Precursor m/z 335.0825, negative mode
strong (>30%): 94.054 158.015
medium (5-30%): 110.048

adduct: [M-H]-
neutral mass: 336.0892
candidate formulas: C14H16N4O4S (+1.6 ppm), C9H17ClN8O2S (+4.2 ppm), C12H15F3N4O2S (+8.9 ppm); 94 CHNOPSFCl formulas within 10 ppm
formula: C14H16N4O4S
smiles: c1(S(=O)(=O)N2CC(C(N)=O)Oc3ccccc32)c(C)n[nH]c1C
instrument: Bruker timsTOF Pro 2
collision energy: 40 eV
ccs: 165.6
